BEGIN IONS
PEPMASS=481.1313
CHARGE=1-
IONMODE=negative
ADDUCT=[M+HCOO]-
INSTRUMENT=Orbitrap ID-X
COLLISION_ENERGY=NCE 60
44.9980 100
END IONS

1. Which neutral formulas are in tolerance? C20H25ClN4O3S (-1.1 ppm), C11H24ClF2N8O4P (+3.7 ppm), C17H26ClFN4O4S (-3.7 ppm), C12H23ClF6N4O4 (+4.3 ppm); 128 CHNOPSFCl formulas within 5 ppm
2. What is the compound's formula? C20H25ClN4O3S
3. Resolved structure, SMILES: CCN1CCCn2cc(S(=O)(=O)N3CCN(c4ccc(Cl)cc4)CC3)cc2C1=O
4. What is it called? 8-{[4-(4-CHLOROPHENYL)PIPERAZIN-1-YL]SULFONYL}-2-ETHYL-1H,2H,3H,4H,5H-PYRROLO[1,2-A][1,4]DIAZEPIN-1-ONE
